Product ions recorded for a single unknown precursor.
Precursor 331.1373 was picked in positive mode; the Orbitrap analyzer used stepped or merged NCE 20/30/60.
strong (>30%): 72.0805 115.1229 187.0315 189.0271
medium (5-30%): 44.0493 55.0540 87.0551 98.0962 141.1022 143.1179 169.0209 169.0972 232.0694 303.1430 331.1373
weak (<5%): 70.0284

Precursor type [M+H]+; M(neutral) = 331.1373 - 1.0073 = 330.1300 Da.
Neutral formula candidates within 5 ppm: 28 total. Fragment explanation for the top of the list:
C14H17F3N4O2 -1.0 ppm, 100%
C9H23FN6O2S2 -2.3 ppm, 95%
C15H21F2N2O2P -2.6 ppm, 100%
Tie-break: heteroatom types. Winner C14H17F3N4O2 (-1.0 ppm, RDBE 7); runner-up C15H21F2N2O2P needs more element kinds.
Main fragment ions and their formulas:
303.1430 C13H18F3N4O+, loss of carbon monoxide (CO)
232.0694 C9H9F3N3O+, loss of C5H9NO
189.0271 C7H4F3N2O+, loss of C7H14N2O
169.0972 C8H13N2O2+, loss of C6H5F3N2
143.1179 C7H15N2O+, loss of C7H3F3N2O
115.1229 C6H15N2+, loss of C8H3F3N2O2
98.0962 C6H12N+, loss of C8H6F3N3O2
72.0805 C4H10N+, loss of C10H8F3N3O2; valine immonium
44.0493 C2H6N+, loss of C12H12F3N3O2
The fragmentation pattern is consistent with CC(C)C1C(=O)NCCN1C(=O)Nc1ccc(C(F)(F)F)nc1, formula C14H17F3N4O2.
